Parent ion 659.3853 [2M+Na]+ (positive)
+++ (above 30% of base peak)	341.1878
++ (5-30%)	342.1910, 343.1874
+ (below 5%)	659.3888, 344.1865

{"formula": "C15H30N2O3S", "precursor_ion": "C30H60N4NaO6S2+", "instrument": "Bruker timsTOF Pro 2", "collision_energy": "20 eV", "ccs": "257.8"}
